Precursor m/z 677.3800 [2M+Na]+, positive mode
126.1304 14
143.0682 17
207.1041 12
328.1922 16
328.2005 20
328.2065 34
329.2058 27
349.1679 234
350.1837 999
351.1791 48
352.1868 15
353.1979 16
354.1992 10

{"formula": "C19H25N3O2", "fragments": "350.1837 C19H25N3NaO2+", "groups": "amide, alcohol, benzene ring, pyrazole", "smiles": "Cn1cc(C(=O)N2CCC(O)CC(C)(C)C2)c(-c2ccccc2)n1", "name": "6,6-dimethyl-1-(1-methyl-3-phenyl-1H-pyrazole-4-carbonyl)azepan-4-ol", "instrument": "Bruker timsTOF Pro 2", "collision_energy": "20 eV", "ccs": "258.7"}
